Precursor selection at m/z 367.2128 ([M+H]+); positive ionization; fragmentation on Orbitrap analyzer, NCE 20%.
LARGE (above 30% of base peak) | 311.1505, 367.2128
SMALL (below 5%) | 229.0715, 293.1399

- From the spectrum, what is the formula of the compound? C21H26N4O2
- Best-matching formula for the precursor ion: C21H27N4O2+
- Formula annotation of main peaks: 311.1505 C17H19N4O2+, 293.1399 C17H17N4O+, 229.0715 C11H9N4O2+
- How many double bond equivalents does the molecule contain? 11
- Output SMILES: CCC(C)OC(=O)c1c(N)n(C2CCCCC2)c2nc3ccccc3nc12
